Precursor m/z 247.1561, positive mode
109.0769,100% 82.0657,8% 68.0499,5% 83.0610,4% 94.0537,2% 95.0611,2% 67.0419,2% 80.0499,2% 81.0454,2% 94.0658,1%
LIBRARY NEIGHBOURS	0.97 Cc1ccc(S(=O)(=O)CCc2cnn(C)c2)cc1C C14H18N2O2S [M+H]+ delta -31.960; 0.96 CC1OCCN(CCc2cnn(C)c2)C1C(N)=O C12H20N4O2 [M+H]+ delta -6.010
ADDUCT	[M+H]+
FORMULA	C13H18N4O
FRAGMENTS	109.0769 C6H9N2+, 83.0610 C4H7N2+
GROUPS	pyrazole
SMILES	CCC1(c2noc(C(C)c3cnn(C)c3)n2)CC1
INSTRUMENT	Bruker timsTOF Pro 2
COLLISION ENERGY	40 eV
CCS	167.7
